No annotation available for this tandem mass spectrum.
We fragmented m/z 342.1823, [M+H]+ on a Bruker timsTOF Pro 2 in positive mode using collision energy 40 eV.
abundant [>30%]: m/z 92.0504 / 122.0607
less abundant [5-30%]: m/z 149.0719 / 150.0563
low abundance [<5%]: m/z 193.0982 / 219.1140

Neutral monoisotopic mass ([M+H]+): 342.1823 - 1.0073 = 341.1750 Da
The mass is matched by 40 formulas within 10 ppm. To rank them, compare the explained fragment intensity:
C16H24FN3O4 -0.2 ppm, 100%
C12H23N9OS +1.2 ppm, 100%
C17H28NO4P -1.7 ppm, 100%
C18H28ClNO3 -2.2 ppm, 100%
C19H23N3O3 +3.2 ppm, 100%
Coverage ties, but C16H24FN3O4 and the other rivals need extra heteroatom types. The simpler C19H23N3O3 is right (+3.2 ppm; RDBE 10).
Observed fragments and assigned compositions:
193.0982 C10H13N2O2+, loss of C9H11NO
150.0563 C8H8NO2+, loss of C11H16N2O
149.0719 C8H9N2O+, loss of C11H15NO2
122.0607 C7H8NO+, loss of C12H16N2O2
92.0504 C6H6N+, loss of C13H18N2O3
For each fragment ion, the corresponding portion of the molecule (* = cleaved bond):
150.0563 *C(=O)c1ncc(C)cc1OC
122.0607 *c1ncc(C)cc1OC
92.0504 *c1cc(C)cnc1*
Output: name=1-(3-methoxy-5-methylpyridine-2-carbonyl)-4-(3-methoxyphenyl)piperazine; formula=C19H23N3O3; smiles=COc1cccc(N2CCN(C(=O)c3ncc(C)cc3OC)CC2)c1
